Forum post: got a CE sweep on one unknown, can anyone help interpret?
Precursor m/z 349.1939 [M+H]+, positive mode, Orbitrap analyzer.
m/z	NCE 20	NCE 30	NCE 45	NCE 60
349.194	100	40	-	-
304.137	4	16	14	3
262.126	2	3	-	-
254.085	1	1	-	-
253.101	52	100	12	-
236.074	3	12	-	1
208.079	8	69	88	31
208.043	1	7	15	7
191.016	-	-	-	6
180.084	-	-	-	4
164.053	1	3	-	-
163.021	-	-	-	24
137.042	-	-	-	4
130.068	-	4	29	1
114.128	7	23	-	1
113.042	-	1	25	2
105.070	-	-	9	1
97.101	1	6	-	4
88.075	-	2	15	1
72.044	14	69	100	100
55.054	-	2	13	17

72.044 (C3H6NO+) becomes the base peak at high energy, while 349.194 (C19H29N2O2S+) holds that role at low energy.
{"fragments": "304.137 C17H22NO2S+; 253.101 C12H17N2O2S+; 236.074 C12H14NO2S+; 208.079 C11H14NOS+; 208.043 C10H10NO2S+; 163.021 C9H7OS+; 114.128 C7H16N+; 72.044 C3H6NO+", "formula": "C19H28N2O2S", "smiles": "CN(C)C(=O)c1cc2c(s1)CCC(C(=O)NC1CCCCCC1)C2", "name": "N5-CYCLOHEPTYL-N2,N2-DIMETHYL-4,5,6,7-TETRAHYDRO-1-BENZOTHIOPHENE-2,5-DICARBOXAMIDE"}
